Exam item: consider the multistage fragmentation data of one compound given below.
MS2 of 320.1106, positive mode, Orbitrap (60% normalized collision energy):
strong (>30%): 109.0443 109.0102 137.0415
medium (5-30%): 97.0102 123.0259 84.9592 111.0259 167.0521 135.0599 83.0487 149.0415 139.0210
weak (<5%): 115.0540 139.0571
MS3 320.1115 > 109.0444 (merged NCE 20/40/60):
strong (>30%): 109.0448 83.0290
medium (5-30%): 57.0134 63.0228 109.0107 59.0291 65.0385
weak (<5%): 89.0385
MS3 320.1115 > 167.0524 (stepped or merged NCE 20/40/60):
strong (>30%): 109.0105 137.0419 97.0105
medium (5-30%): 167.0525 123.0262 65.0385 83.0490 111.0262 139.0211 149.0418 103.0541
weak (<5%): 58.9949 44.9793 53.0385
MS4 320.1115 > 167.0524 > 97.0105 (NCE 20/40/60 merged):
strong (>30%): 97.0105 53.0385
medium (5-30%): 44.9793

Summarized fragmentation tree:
C17H19FNO2S+ -(C10H13NO2S)-> C7H6F+
C17H19FNO2S+ -(C8H8FNO)-> C9H11OS+ -(C4H6O)-> C5H5S+
Identify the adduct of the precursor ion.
[M+H]+
Neutral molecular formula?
C17H18FNO2S
Molecular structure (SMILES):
O=C(NCc1ccc(F)cc1)C1(c2cccs2)CCOCC1
